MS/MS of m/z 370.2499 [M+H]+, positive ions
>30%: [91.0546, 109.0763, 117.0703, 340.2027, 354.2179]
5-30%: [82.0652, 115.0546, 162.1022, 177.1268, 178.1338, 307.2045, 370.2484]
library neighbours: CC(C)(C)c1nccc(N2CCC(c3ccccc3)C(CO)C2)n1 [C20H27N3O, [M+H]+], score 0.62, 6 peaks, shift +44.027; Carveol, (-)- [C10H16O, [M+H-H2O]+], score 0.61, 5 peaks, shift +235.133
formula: C22H31N3O2
fragments: 354.2179 C21H28N3O2+, 340.2027 C20H26N3O2+, 117.0703 C9H9+
diagnostic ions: 91.0546 = benzyl/tropylium
smiles: COCc1cc(N2CCC(c3ccccc3)C(CO)C2)nc(C(C)(C)C)n1
instrument: Bruker timsTOF Pro 2
collision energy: 60 eV
ccs: 197.5
